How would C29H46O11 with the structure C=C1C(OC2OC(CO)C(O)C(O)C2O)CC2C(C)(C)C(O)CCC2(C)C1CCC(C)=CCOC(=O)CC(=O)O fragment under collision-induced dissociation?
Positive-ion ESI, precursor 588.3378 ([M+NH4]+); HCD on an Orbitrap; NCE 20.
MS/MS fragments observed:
mass | relative abundance | assignment
187.148 | 2 | C14H19+
269.227 | 100 | C20H29+
287.238 | 58 | C20H31O+
305.248 | 11 | C20H33O2+
373.238 | 9 | C23H33O4+
391.249 | 2 | C23H35O5+
